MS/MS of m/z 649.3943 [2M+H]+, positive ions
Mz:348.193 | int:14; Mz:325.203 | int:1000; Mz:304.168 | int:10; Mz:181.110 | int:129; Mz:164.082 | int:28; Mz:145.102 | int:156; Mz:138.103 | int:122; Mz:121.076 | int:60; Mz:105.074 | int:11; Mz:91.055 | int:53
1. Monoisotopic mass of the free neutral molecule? 324.1950
2. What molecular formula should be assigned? C19H24N4O
3. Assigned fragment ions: 325.203 C19H25N4O+; 181.110 C8H13N4O+; 145.102 C11H13+; 138.103 C7H12N3+; 121.076 C7H9N2+; 91.055 C7H7+
4. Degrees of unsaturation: 10
5. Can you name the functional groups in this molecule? urea; benzene ring; pyrazole
6. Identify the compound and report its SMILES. C1c2cn[nH]c2CCC1NC(=O)NC(c1ccccc1)C1CCC1
7. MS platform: Bruker timsTOF Pro 2
8. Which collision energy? 40 eV
9. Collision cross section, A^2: 262.5
